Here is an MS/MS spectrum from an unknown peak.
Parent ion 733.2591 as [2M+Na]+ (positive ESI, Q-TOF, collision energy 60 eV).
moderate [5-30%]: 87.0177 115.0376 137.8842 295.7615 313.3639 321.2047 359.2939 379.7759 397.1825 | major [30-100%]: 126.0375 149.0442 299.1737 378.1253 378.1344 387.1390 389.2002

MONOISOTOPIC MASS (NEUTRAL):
355.1354
Elemental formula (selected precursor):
C38H42N6NaO4S2+
Anyone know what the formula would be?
C19H21N3O2S
rdbe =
11
Which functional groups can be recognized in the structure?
amide; thioether; benzene ring; pyridine
SMILES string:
Cc1ccc(C(=O)N2CSCC2C(=O)Nc2ccc(C)c(C)c2)cn1
Title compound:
N-(3,4-dimethylphenyl)-3-(6-methylpyridine-3-carbonyl)-1,3-thiazolidine-4-carboxamide
